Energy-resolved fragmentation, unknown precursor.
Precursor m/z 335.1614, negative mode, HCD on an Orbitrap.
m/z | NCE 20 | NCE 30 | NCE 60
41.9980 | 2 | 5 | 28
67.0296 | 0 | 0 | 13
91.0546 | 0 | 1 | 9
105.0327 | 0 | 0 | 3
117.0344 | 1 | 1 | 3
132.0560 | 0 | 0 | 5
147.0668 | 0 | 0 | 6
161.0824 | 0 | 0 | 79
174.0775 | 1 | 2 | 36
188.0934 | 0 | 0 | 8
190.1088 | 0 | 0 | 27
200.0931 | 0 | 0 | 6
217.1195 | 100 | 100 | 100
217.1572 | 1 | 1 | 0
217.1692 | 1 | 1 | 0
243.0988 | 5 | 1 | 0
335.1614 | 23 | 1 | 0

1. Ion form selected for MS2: [M-H]-
2. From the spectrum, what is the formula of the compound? C18H20N6O
3. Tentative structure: Cc1nc(NCCNC(=O)Cc2ccccc2)cc(-n2cccn2)n1
